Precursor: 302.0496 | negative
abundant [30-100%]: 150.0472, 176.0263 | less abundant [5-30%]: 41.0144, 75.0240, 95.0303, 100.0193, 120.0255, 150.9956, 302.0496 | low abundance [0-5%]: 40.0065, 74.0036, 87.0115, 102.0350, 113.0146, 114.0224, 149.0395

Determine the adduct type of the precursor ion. [M-H]-
Monoisotopic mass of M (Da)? 303.0575
Candidate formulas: C7H15ClFN5O3S (+0.2 ppm), C9H12F3NO7 (+1.0 ppm), C15H11ClFN3O (-2.0 ppm), C9H14N5O3PS (+4.6 ppm), C12H11F2NO6 (+4.7 ppm); 25 CHNOPSFCl formulas within 5 ppm
Deduce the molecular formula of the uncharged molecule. C15H11ClFN3O
What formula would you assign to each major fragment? 176.0263 C8H3FN3O-, 150.9956 C8H4ClO-, 150.0472 C7H5FN3-, 120.0255 C7H3FN-, 100.0193 C7H2N-
Propose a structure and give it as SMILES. O=C(Cc1cccc(Cl)c1)Nc1n[nH]c2cccc(F)c12
Name: EDJ-MED-c8e7a002-13
Instrument: Orbitrap ID-X, MSn scans merged into one pseudo-MS2
Energy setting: merged NCE 20/30/40/60
